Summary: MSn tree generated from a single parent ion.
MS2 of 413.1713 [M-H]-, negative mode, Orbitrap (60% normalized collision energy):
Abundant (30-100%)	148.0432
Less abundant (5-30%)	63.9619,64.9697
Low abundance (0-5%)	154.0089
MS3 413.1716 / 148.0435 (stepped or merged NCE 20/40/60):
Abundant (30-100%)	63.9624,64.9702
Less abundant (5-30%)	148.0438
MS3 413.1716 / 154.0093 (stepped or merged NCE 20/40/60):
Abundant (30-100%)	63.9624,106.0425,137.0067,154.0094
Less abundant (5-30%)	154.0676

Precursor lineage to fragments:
C20H27F2N2O3S-, minus C15H17F2NO gives C5H10NO2S-
Neutral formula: C20H28F2N2O3S
Structure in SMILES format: O=C(NCC1CCC(F)(F)CC1)c1cc(S(=O)(=O)N2CCCCC2)ccc1C
